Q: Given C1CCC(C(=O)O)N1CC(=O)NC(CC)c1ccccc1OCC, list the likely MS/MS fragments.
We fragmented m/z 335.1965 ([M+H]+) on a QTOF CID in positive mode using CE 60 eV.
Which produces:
-----
1) (107.050,100) "C7H7O+"
2) (91.055,40) "C7H7+"
3) (135.081,10) "C9H11O+"
4) (77.040,10) "C6H5+"
5) (100.077,7) "C5H10NO+"
6) (79.055,7) "C6H7+"
7) (119.050,5) "C8H7O+"
8) (105.070,4) "C8H9+"
9) (134.074,4) "C9H10O+"
10) (115.055,3) "C9H7+"
11) (133.065,3) "C9H9O+"
-----
Ion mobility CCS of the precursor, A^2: 186.3
